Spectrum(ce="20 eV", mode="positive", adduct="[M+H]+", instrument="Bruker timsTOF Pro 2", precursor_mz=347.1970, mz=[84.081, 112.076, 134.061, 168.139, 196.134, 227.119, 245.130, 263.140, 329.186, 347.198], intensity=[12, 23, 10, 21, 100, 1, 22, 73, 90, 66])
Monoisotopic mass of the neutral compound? 346.1893
Top-ranked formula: C19H26N2O4
Best-matching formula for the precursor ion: C19H27N2O4+
Peak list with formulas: 329.186 C19H25N2O3+; 263.140 C14H19N2O3+; 245.130 C14H17N2O2+; 196.134 C11H18NO2+; 112.076 C6H10NO+
Observed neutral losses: H2O (water) to 329.186
What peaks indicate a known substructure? 84.081 = tetrahydropyridinium (piperidine type)
Deduced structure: CCC(C)C(=O)N1CCCC(C(=O)Nc2cc(C(=O)O)ccc2C)C1
